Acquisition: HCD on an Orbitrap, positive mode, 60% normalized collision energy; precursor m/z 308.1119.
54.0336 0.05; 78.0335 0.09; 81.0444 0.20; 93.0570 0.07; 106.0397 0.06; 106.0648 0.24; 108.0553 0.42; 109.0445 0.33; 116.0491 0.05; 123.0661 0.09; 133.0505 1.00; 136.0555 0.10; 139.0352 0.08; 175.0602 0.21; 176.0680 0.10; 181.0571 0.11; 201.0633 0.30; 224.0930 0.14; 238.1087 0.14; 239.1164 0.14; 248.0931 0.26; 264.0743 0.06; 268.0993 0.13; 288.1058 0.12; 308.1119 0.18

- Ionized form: [M+H]+
- Suggest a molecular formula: C14H12F3N5
- Enter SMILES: Cn1ncc2c(Nc3cccc(CC(F)(F)F)c3)ncnc21
